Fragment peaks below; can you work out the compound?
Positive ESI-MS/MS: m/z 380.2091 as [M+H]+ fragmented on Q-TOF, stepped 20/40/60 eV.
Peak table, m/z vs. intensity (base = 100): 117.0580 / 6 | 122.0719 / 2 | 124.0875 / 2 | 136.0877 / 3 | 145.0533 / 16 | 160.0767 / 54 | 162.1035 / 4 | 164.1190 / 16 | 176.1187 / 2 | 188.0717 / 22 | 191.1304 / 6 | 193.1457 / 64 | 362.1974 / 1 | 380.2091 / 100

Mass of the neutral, [M+H]+ basis: 380.2091 - 1.0073 = 379.2018 Da
Even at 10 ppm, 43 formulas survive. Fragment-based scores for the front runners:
C18H26FN5O3 -0.4 ppm, 100%
C21H25N5O2 +2.6 ppm, 100%
C20H29NO6 +6.2 ppm, 100%
The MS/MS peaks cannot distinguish C21H25N5O2 from C20H29NO6. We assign C21H25N5O2 (+2.6 ppm error, RDBE 12).
Annotated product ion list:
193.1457 C10H17N4+, loss of C11H9NO2
191.1304 C10H15N4+, loss of C11H11NO2
188.0717 C11H10NO2+, loss of C10H16N4
164.1190 C9H14N3+, loss of C12H12N2O2
162.1035 C9H12N3+, loss of C12H14N2O2
160.0767 C10H10NO+, loss of C11H16N4O
117.0580 C8H7N+, loss of C13H19N4O2
Substructure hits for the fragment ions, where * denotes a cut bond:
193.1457 *N1CCCC(c2n[nH]c(C3CC3)n2)C1
191.1304 *N1CCCC(c2n[nH]c(C3CC3)n2)C1
188.0717 *C(=O)Cc1c[nH]c2ccc(OC)cc12
160.0767 *Cc1c[nH]c2ccc(OC)cc12
Best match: COc1ccc2[nH]cc(CC(=O)N3CCCC(c4n[nH]c(C5CC5)n4)C3)c2c1 [C21H25N5O2]
